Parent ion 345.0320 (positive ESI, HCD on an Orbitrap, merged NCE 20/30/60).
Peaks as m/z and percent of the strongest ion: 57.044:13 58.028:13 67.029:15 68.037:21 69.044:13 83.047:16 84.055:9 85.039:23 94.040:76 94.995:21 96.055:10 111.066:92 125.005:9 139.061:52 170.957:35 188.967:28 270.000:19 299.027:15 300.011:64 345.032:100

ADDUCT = [M+H]+
NEUTRAL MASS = 344.0249
FORMULA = C11H12N4O5S2
SMILES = Cc1cc(S(=O)(=O)Nc2cnn(CC(N)=O)c2)sc1C(=O)O
